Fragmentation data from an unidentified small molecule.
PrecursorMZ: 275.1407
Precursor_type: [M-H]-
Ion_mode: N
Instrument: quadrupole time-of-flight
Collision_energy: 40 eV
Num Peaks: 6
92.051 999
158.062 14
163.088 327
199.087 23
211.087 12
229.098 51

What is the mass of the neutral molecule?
276.1474
Dominant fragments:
229.098 C13H13N2O2-, 163.088 C9H11N2O-, 92.051 C6H6N-
Interpret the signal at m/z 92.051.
C6H6N-
Going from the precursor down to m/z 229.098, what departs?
C2H6O
Which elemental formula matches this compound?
C15H20N2O3
Groups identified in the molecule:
amide, benzene ring
Write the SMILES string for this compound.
CCNC(=O)c1ccccc1NC(=O)C1CCOCC1
Can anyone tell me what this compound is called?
N-[2-(ethylcarbamoyl)phenyl]oxane-4-carboxamide
